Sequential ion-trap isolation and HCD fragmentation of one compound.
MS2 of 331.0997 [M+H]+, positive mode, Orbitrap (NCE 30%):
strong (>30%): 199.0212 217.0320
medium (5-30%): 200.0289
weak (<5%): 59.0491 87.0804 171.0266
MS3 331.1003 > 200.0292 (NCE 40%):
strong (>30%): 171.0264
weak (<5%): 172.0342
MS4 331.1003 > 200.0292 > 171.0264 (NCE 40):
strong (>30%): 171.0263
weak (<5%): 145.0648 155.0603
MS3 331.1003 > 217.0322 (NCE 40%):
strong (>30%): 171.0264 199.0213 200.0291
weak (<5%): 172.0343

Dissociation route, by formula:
C18H19O4S+ -(C6H11O3)-> C12H8OS+ -(CHO)-> C11H7S+
C18H19O4S+ -(C6H10O2)-> C12H9O2S+
What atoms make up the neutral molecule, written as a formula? C18H18O4S. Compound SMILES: CCOC(=O)C(C)(C)Oc1cccc2c3ccccc3[s+]([O-])c12.
